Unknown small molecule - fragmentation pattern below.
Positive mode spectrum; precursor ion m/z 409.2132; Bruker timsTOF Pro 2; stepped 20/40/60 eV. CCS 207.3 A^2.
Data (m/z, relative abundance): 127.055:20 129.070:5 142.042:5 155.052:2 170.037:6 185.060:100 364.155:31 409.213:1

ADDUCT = [M+H]+
FORMULA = C24H28N2O4
SMILES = COc1ccc(C(CNC(=O)c2cc3ccccc3cc2OC)N(C)C)cc1OC
